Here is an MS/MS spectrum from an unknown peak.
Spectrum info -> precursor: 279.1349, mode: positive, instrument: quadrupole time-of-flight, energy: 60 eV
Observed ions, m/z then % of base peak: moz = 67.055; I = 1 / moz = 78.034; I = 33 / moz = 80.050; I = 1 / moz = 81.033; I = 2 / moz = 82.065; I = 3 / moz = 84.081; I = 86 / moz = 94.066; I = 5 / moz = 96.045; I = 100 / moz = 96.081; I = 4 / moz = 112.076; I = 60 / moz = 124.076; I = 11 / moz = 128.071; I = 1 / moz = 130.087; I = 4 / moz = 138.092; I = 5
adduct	[M+H]+
formula	C14H18N2O4
name	1-[3-(2-oxo-1,2-dihydropyridin-1-yl)propanoyl]piperidine-3-carboxylic acid
smiles	O=C(O)C1CCCN(C(=O)CCn2ccccc2=O)C1
